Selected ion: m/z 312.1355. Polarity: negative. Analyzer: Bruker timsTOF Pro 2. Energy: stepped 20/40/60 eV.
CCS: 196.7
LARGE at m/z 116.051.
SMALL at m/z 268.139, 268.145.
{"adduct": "[M-H]-", "candidate_formulas": "C17H19N3O3 (+0.4 ppm), C14H26ClF2NS (-4.7 ppm), C10H24N3O6P (+8.0 ppm), C14H29Cl2NS (+9.6 ppm); 36 CHNOPSFCl formulas within 10 ppm", "formula": "C17H19N3O3", "smiles": "CC1(C)CCCN1C(=O)c1cc(C(=O)O)n(-c2ccccc2)n1"}
